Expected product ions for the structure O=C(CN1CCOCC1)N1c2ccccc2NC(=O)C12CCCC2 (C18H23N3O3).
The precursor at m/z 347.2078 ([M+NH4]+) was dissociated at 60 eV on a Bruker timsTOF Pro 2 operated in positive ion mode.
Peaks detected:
> 84.0809:1.00 [C5H10N+]
> 96.0814:0.17 [C6H10N+]
> 112.0762:0.51 [C6H10NO+]
> 141.1030:0.02 [C7H13N2O+]
> 163.0487:0.66 [C8H7N2O2+]
